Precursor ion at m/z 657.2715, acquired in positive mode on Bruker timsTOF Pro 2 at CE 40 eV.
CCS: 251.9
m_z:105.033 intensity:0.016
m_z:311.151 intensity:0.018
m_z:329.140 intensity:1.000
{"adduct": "[2M+H]+", "formula": "C20H16N4O", "rdbe": "15", "smiles": "Cc1ccc(-c2nc3ncccn3c2NC(=O)c2ccccc2)cc1"}
